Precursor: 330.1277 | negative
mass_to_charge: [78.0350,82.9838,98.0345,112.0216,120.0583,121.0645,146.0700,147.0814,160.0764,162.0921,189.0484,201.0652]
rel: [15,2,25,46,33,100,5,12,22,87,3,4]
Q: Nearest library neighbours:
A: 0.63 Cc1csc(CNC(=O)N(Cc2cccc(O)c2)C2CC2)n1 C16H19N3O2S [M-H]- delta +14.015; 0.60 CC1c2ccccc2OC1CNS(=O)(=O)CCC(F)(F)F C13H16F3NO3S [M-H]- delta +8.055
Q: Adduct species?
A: [M-H]-
Q: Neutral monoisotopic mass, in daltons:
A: 331.1354
Q: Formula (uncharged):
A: C17H21N3O2S
Q: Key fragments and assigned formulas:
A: 201.0652 C11H9N2O2-; 162.0921 C10H12NO-; 160.0764 C10H10NO-; 147.0814 C10H11O-; 121.0645 C8H9O-; 112.0216 C5H6NS-
Q: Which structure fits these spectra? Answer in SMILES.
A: CCc1cnc(CNC(=O)NC2COc3c(C)cccc3C2)s1
Q: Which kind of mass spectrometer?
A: Bruker timsTOF Pro 2
Q: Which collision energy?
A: 40 eV
Q: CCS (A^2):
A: 186.1
